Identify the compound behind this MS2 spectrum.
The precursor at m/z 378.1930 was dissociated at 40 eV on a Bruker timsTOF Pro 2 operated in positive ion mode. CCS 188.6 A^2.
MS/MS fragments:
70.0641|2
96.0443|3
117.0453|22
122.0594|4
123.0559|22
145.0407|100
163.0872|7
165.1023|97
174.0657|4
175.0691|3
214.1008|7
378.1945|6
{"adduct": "[M+H]+", "formula": "C21H23N5O2", "smiles": "O=C(c1ccn2cncc2c1)N1CCC(Oc2cccnc2N2CCCC2)C1"}
